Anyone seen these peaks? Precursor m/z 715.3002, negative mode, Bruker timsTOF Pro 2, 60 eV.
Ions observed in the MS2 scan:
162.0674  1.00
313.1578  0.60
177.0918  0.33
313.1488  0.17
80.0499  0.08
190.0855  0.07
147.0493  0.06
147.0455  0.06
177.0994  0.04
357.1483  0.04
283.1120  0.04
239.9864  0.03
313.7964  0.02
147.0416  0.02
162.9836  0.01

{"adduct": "[2M-H]-", "formula": "C19H22N2O5", "smiles": "COc1cc2c(cc1OC)C(CC(=O)O)N(C(=O)c1cccn1C)CC2"}
